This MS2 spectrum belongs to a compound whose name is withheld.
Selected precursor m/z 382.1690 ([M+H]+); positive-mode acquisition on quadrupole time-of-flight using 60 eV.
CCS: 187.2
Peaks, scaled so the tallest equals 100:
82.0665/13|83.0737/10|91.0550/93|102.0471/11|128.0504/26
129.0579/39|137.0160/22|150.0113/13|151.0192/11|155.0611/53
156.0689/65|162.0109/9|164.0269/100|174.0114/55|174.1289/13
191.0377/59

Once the [M+H]+ adduct is accounted for, M = 382.1690 - 1.0073 = 381.1617 Da.
Taking C22H24ClN3O from the 75 candidates at 10 ppm (+2.4 ppm error, RDBE 12).
Fragment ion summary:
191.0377 C10H8ClN2+, loss of C12H17NO
174.1289 C12H16N+, loss of C10H9ClN2O
174.0114 C10H5ClN+, loss of C12H20N2O
156.0689 C10H8N2+, loss of C12H17ClNO
155.0611 C10H7N2+, loss of C12H18ClNO
129.0579 C9H7N+, loss of C13H18ClN2O
128.0504 C9H6N+, loss of C13H19ClN2O
91.0550 C7H7+, loss of C15H18ClN3O
82.0665 C5H8N+, loss of C17H17ClN2O
Annotation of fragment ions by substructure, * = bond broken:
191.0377 *Cc1c[nH]nc1-c1cccc(Cl)c1
156.0689 *Cc1c[nH]nc1-c1cccc(*)c1
155.0611 *Cc1c[nH]nc1-c1cccc(*)c1
The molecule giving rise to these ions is OCC1(c2ccccc2)CCCN(Cc2c[nH]nc2-c2cccc(Cl)c2)C1 (C22H24ClN3O).
Similar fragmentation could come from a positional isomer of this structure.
